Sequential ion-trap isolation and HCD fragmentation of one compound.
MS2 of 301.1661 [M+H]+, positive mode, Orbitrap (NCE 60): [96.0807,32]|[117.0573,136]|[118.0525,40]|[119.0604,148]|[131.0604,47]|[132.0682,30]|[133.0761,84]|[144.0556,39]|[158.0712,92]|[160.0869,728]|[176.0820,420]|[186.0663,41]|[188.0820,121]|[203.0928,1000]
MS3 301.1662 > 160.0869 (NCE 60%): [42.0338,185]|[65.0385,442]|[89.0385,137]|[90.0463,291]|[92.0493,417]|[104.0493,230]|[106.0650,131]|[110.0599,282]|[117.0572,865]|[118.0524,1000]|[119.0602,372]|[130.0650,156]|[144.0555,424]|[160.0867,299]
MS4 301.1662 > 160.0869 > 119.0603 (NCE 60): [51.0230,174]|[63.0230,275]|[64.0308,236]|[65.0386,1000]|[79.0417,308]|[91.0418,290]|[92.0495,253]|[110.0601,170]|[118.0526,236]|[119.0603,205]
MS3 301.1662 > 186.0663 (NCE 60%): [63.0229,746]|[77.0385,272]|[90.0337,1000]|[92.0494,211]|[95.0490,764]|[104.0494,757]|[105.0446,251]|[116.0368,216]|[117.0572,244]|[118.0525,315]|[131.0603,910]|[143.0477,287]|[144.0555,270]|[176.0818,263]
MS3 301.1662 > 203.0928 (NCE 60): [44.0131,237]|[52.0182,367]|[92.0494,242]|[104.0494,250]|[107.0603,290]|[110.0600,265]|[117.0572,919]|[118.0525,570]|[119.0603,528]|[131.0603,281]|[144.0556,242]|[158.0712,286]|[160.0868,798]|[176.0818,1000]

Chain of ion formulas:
C16H21N4O2+ -(C7H11NO2)-> C9H10N3+ -(C2H3N)-> C7H7N2+
C16H21N4O2+ -(C6H13NO)-> C10H8N3O+
C16H21N4O2+ -(C6H10O)-> C10H11N4O+
1. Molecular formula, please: C16H20N4O2
2. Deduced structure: Cn1cc(-c2cncc(C(=O)NC3CCC(O)CC3)c2)cn1
